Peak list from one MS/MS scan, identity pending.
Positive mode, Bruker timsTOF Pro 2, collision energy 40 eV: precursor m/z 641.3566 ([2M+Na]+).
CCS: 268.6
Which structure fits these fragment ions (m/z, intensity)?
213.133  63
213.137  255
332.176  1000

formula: C19H23N3O
smiles: CN(c1ccccc1)C1CCN(C(=O)Nc2ccccc2)CC1
